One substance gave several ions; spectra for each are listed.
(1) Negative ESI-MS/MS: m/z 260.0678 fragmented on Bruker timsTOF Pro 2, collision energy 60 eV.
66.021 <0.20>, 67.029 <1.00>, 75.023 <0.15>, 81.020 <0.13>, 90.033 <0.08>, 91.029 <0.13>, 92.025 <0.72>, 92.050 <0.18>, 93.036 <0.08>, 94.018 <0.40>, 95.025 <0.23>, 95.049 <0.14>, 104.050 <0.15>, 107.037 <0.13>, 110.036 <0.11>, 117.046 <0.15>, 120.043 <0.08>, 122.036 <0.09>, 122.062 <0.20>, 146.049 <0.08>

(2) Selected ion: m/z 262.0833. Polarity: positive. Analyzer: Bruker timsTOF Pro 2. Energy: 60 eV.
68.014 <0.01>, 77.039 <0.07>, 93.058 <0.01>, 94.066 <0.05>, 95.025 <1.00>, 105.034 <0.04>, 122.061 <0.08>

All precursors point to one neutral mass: 261.0751 from 260.0678 as [M-H]-, 261.0760 from 262.0833 as [M+H]+.
Formula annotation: C12H11N3O4. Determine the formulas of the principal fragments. from the [M-H]- precursor, 122.062 C7H8NO-; 95.025 C4H3N2O-; 94.018 C4H2N2O-; 92.025 C4H2N3-; 67.029 C3H3N2-. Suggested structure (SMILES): O=C(O)C1c2ccoc2CCN1C(=O)c1cnc[nH]1.
